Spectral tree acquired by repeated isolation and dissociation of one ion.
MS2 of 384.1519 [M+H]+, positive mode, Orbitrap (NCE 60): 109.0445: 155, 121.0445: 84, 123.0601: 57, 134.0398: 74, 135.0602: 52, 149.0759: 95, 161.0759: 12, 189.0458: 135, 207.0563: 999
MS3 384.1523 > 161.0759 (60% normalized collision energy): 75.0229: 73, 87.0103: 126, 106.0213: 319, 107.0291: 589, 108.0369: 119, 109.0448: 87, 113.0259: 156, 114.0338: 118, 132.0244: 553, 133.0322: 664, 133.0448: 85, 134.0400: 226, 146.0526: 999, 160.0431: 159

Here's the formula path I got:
C21H20F2N3O2+ -(C10H10FN3O2)-> C11H10F+
formula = C21H19F2N3O2
smiles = O=C(NC1(c2ccc(F)cc2)CCOCC1)c1ccn(-c2ccccc2F)n1
